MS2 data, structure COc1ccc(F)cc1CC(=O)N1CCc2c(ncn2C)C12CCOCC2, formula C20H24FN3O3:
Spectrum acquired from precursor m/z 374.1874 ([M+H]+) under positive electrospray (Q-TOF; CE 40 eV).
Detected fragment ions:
over 30%: 161.1082, 344.1783, 173.1083
5 to 30%: 139.0562, 204.1145, 178.1348, 149.1076, 147.0923, 356.1788, 146.0858, 374.1889, 133.0770, 120.0812, 190.1346, 148.0991, 132.0814
CCS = 186.1
